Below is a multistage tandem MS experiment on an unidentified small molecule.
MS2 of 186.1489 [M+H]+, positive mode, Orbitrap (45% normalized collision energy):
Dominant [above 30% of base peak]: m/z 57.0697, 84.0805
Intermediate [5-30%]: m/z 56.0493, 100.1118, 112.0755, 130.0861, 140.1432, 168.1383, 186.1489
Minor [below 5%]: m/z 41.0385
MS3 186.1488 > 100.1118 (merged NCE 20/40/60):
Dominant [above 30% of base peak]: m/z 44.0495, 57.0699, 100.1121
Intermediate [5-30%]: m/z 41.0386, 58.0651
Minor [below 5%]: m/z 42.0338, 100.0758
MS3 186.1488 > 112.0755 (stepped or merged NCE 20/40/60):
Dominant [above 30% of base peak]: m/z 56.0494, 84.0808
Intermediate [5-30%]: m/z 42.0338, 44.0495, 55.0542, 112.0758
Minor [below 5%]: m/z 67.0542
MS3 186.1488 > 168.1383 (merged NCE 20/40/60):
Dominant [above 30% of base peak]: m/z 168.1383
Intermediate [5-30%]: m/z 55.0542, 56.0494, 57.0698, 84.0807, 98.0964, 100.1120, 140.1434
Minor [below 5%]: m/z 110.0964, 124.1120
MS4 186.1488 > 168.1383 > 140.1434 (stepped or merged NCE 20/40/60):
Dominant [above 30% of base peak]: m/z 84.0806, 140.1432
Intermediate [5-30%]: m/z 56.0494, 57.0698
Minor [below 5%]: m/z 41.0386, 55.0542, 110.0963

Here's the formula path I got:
C10H20NO2+ -(C4H6O2)-> C6H14N+
C10H20NO2+ -(C4H10O)-> C6H10NO+
C10H20NO2+ -(H2O)-> C10H18NO+ -(CO)-> C9H18N+
1. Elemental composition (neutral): C10H19NO2
2. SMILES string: C(C(C)C)N1CCCC(C(=O)O)C1
